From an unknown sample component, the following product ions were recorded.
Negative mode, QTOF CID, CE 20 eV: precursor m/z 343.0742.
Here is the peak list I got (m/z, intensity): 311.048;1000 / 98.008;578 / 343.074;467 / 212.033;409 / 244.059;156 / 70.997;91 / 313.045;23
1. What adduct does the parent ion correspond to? [M-H]-
2. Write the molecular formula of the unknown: C15H15F3N2O2S
3. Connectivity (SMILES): C(=O)(NC(COC)c1cccc(C(F)(F)F)c1)c1scnc1C
